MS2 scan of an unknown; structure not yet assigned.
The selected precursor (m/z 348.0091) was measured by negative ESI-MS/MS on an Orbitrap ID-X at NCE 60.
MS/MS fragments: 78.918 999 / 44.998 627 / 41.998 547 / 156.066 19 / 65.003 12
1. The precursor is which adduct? [M+HCOO]-
2. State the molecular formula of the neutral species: C11H14BrNO4
3. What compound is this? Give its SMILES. O=C(NCC1(O)CCOCC1)c1ccc(Br)o1
